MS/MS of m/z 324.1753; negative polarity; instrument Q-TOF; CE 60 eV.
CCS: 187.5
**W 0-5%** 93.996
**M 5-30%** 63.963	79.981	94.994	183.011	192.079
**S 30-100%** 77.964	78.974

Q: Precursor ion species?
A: [M-H]-
Q: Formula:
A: C16H27N3O2S
Q: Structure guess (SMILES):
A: Cc1cc(C)c(CN2CCCC(CNS(N)(=O)=O)C2)c(C)c1
